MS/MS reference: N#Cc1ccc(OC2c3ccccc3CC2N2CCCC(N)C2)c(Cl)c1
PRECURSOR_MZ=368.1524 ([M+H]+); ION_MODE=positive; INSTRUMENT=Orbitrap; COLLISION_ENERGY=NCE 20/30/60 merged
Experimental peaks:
84.0807 | 100
57.0573 | 59
116.0620 | 48
351.1258 | 39
198.1279 | 25
215.1547 | 22
100.0995 | 20
368.1526 | 15
56.0494 | 14
199.1357 | 14
70.0650 | 6
129.0699 | 5
